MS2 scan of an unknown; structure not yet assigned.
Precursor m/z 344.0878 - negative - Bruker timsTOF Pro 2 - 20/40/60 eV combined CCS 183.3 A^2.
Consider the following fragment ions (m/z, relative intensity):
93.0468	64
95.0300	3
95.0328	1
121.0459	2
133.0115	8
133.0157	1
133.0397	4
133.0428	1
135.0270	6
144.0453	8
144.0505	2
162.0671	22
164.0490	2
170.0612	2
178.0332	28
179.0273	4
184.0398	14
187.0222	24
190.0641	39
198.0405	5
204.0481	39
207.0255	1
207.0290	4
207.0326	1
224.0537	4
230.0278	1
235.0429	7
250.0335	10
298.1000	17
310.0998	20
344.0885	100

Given [M-H]-, one obtains M = 344.0878 + 1.0073 = 345.0951 Da.
Formula: C17H16FN3O2S, +1.0 ppm, RDBE 11 (one of 81 candidates at 10 ppm).
Annotated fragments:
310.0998 C17H13FN3O2-, loss of hydrogen sulfide (H2S)
298.1000 C16H13FN3O2-, loss of CH2S
204.0481 C11H10NOS-, loss of C6H5FN2O
187.0222 C11H7OS-, loss of C6H8FN3O
184.0398 C11H6NO2-, loss of C6H9FN2S
178.0332 C9H8NOS-, loss of C8H7FN2O
162.0671 C8H8N3O-, loss of C9H7FOS
Explained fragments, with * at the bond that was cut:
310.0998 *CC(NC(=O)C(*)Cc1ccccc1F)C(=O)Nc1ccccn1
298.1000 *C(Cc1ccccc1F)C(=O)NC(*)C(=O)Nc1ccccn1
204.0481 *c1ccccc1CC1SCC(*)NC1=O
162.0671 *CC(N*)C(=O)Nc1ccccn1
Which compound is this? 6-[(2-fluorophenyl)methyl]-5-oxo-N-(pyridin-2-yl)thiomorpholine-3-carboxamide, C17H16FN3O2S, SMILES c1cccc(CC2SCC(C(=O)Nc3ccccn3)NC2=O)c1F.
